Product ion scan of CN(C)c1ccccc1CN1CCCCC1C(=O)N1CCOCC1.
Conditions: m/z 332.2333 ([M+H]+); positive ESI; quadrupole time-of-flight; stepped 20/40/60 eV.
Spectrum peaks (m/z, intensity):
• [91.055, 7.1]
• [118.066, 11.7]
• [119.073, 6.3]
• [134.097, 100.0]
• [332.234, 6.1]
Ion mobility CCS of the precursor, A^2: 178.8
